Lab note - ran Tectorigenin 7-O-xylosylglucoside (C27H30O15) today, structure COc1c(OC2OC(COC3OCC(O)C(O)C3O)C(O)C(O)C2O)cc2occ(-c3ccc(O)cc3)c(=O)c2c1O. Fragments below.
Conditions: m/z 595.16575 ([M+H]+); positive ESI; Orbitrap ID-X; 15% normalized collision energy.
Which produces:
strong (>30%): 301.07099 [C16H13O6+]
medium (5-30%): 463.12337 [C22H23O11+]
